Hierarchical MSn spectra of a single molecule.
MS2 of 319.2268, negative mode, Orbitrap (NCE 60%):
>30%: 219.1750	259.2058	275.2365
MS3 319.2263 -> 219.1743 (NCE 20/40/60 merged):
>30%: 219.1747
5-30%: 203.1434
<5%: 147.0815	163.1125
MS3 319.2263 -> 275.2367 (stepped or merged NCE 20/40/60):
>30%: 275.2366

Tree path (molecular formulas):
C20H31O3- -(C5H8O2)-> C15H23O-
C20H31O3- -(CO2)-> C19H31O-
adduct	[M-H]-
formula	C20H32O3
class	Prenol lipids / Diterpenoids
smiles	CC1=C(CCC(C)CC(=O)O)C2(C)CCCC(C)(C)C2CC1=O
